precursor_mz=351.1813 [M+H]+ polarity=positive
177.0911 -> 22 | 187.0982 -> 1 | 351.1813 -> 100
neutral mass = 350.1743
candidate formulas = C16H27FO7 (-0.2 ppm), C10H20F2N10O2 (+0.4 ppm), C20H22N4O2 (-0.7 ppm), C19H26O6 (+3.1 ppm); 23 CHNOPSFCl formulas within 5 ppm
formula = C20H22N4O2
precursor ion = C20H23N4O2+
smiles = c12cc(C3CC3)nn1ccnc2N1CCc2cc(OC)c(OC)cc2C1
name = 2-{2-cyclopropylpyrazolo[1,5-a]pyrazin-4-yl}-6,7-dimethoxy-1,2,3,4-tetrahydroisoquinoline
instrument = Orbitrap ID-X
collision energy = NCE 20%
